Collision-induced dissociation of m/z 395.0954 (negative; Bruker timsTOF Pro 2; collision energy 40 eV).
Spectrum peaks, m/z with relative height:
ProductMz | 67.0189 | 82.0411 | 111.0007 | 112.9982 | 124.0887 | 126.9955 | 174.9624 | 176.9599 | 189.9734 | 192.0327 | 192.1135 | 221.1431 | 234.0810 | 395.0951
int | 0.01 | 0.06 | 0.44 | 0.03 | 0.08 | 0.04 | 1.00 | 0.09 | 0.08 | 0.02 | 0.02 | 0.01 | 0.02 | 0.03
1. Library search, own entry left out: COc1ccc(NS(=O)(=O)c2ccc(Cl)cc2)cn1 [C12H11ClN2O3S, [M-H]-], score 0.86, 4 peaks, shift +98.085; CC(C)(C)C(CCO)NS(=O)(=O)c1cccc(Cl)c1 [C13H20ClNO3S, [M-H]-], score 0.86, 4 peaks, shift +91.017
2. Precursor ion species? [M-H]-
3. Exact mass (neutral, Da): 396.1023
4. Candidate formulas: C17H21ClN4O3S (+1.0 ppm), C19H18F2O7 (+1.6 ppm), C12H26FO9PS (+1.9 ppm), C14H25ClN4O3S2 (-7.5 ppm), C12H26Cl2N2O8 (-10.0 ppm); 199 CHNOPSFCl formulas within 10 ppm
5. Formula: C17H21ClN4O3S
6. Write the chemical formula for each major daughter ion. 189.9734 C6H5ClNO2S-, 174.9624 C6H4ClO2S-, 124.0887 C6H10N3-, 111.0007 C6H4Cl-, 82.0411 C3H4N3-
7. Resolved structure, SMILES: CC(C)n1nccc1NC(=O)C1CCCN1S(=O)(=O)c1ccc(Cl)cc1
